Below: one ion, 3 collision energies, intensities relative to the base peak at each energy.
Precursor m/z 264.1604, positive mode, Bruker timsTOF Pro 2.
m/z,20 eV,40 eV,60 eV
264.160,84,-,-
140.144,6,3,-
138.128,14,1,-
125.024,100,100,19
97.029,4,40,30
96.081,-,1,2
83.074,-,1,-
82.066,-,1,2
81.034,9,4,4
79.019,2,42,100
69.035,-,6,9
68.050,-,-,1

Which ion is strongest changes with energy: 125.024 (C6H5O3+) at the low end, 79.019 (C5H3O+) at the high end.
1. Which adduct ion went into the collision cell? [M+H]+
2. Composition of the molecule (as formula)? C15H21NO3
3. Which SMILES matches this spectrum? CC=CCC1CCCN(Cc2ccc(C(=O)O)o2)C1
